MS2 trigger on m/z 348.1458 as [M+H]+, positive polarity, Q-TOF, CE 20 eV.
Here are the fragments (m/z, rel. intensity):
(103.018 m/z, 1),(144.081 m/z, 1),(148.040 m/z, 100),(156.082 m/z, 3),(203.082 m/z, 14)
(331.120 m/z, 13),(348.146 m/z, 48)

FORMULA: C19H17N5O2
SMILES: NC(=O)c1ccc(C(=O)N2CC(n3cc(-c4ccccc4)nn3)C2)cc1
